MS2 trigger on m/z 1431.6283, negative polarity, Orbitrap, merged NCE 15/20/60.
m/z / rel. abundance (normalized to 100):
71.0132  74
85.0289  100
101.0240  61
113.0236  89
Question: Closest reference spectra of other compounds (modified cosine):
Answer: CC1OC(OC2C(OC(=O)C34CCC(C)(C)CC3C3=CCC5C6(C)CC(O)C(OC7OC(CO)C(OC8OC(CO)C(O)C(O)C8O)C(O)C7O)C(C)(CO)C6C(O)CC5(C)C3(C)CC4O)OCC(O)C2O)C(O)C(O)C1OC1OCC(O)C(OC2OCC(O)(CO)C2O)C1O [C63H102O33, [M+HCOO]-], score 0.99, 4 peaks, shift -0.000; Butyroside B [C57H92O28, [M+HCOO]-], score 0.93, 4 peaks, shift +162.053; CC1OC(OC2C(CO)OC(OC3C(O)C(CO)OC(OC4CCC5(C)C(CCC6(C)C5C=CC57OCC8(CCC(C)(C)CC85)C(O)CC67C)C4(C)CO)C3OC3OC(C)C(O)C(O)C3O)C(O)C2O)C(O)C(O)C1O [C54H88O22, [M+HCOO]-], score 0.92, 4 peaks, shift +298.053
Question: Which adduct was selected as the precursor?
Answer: [M+HCOO]-
Question: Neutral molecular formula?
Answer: C63H102O33
Question: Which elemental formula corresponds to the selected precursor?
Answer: C64H103O35-
Question: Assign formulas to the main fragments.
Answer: 101.0240 C4H5O3-, 85.0289 C4H5O2-, 71.0132 C3H3O2-
Question: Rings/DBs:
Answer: 13
Question: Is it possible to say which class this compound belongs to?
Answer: Lipids and lipid-like molecules / Prenol lipids
Question: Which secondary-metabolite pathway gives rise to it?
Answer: Terpenoids; Triterpenoids; Oleanane triterpenoids
Question: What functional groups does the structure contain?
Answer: ester; alcohol; glycoside
Question: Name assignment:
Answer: platycodin D3
Question: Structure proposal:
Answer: CC1OC(OC2C(OC(=O)C34CCC(C)(C)CC3C3=CCC5C6(C)CC(O)C(OC7OC(COC8OC(CO)C(O)C(O)C8O)C(O)C(O)C7O)C(CO)(CO)C6CCC5(C)C3(C)CC4O)OCC(O)C2O)C(O)C(O)C1OC1OCC(O)C(OC2OCC(O)(CO)C2O)C1O
Question: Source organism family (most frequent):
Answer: Campanulaceae
